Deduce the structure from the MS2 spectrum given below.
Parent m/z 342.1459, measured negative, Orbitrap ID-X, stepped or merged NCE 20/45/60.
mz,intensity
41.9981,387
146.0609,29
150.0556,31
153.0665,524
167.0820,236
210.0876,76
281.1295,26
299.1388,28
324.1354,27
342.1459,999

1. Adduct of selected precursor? [M-H]-
2. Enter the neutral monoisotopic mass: 343.1532
3. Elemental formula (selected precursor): C18H20N3O4-
4. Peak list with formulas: 167.0820 C8H11N2O2-; 153.0665 C7H9N2O2-; 41.9981 CNO-
5. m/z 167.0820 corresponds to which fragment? C8H11N2O2-
6. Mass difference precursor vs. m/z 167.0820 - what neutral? C10H9NO2
7. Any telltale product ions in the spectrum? 41.9981 = cyanate
8. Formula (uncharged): C18H21N3O4
9. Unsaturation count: 10
10. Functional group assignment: amide; imide; alcohol; urea; benzene ring
11. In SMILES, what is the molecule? O=C(CN1C(=O)NC2(CCCC2)C1=O)NC1c2ccccc2CC1O
